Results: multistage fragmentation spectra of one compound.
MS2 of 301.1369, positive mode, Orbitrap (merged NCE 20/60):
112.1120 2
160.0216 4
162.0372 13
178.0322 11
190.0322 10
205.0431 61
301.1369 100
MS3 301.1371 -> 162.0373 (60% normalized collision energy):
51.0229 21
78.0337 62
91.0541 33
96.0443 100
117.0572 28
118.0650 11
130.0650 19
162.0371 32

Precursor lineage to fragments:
C17H21N2OS+ -(C8H13NO)-> C9H8NS+
ADDUCT: [M+H]+
FORMULA: C17H20N2OS
SMILES: O=C(NC1CCCCCC1)c1ccc(-c2ccsc2)nc1
